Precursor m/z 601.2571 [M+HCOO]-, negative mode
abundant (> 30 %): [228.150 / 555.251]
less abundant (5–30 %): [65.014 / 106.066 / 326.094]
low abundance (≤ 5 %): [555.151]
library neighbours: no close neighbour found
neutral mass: 556.2598
formula: C31H33FN6O3
fragments: 555.251 C31H32FN6O3-, 228.150 C14H18N3-, 106.066 C7H8N-
smiles: Cc1ccc(-n2nc(C(C)(C)C)cc2NC(=O)NCc2cc(F)ccc2Oc2ccc3c(cnn3CCO)c2)cc1
name: Pexmetinib
instrument: Orbitrap ID-X, MSn scans merged into one pseudo-MS2
collision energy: NCE 15/20/40/60 merged
